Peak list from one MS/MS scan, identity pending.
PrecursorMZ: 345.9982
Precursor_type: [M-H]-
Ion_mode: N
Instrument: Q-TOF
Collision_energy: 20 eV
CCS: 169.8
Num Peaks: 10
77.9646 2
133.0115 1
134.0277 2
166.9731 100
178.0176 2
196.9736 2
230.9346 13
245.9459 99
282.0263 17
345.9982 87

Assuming [M-H]-, subtracting the adduct gives 345.9982 + 1.0073 = 347.0055 Da for the neutral.
Elemental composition C13H14ClNO4S2 (+0.6 ppm, RDBE 7), picked from 110 formulas within 10 ppm.
Product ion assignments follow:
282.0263 C12H12NO3S2-, loss of CHClO
245.9459 C8H5ClNO2S2-, loss of C5H8O2
230.9346 C8H4ClO2S2-, loss of C5H9NO2
166.9731 C8H4ClS-, loss of C5H9NO4S
These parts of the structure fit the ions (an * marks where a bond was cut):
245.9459 *NS(=O)(=O)c1sc2ccccc2c1Cl
230.9346 *S(=O)(=O)c1sc2ccccc2c1Cl
166.9731 *c1sc2ccccc2c1Cl
Our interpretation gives 2-(3-chloro-1-benzothiophene-2-sulfonamido)pentanoic acid (C13H14ClNO4S2): CCCC(NS(=O)(=O)c1sc2ccccc2c1Cl)C(=O)O
